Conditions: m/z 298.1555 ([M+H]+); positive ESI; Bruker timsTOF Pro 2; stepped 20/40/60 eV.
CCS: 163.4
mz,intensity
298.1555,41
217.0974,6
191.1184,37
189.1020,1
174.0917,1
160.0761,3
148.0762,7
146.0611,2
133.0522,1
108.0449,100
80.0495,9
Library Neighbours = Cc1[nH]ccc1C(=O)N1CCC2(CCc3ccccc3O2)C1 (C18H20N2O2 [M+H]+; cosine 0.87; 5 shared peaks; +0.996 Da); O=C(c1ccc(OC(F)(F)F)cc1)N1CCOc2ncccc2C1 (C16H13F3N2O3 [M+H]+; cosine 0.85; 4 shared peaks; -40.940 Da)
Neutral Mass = 297.1477
Formula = C17H19N3O2
Smiles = Cc1c[nH]cc1C(=O)N1CC2CC(C1)c1cccc(=O)n1C2
